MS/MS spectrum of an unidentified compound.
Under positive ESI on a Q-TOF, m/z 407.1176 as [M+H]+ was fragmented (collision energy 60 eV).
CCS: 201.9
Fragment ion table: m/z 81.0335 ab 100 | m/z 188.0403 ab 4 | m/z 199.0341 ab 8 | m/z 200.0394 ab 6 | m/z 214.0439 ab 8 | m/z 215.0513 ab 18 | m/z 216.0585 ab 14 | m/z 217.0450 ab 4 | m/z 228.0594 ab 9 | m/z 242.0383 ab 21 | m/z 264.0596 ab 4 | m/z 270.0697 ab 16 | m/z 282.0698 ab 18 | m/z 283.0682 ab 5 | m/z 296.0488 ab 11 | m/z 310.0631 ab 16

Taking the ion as [M+H]+, the neutral mass is 407.1176 - 1.0073 = 406.1103 Da.
Of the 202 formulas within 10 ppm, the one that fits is C21H18N4O3S (+0.9 ppm, RDBE 15).
The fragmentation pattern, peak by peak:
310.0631 C16H12N3O2S+, loss of C5H7NO
282.0698 C15H12N3OS+, loss of C6H7NO2
270.0697 C14H12N3OS+, loss of C7H7NO2
242.0383 C12H8N3OS+, loss of C9H11NO2
81.0335 C5H5O+, loss of C16H14N4O2S
Structure: c1c(-c2ccc(NC(=O)C3CC(=O)N(Cc4ccco4)C3)cc2)nc2sccn12 (C21H18N4O3S).
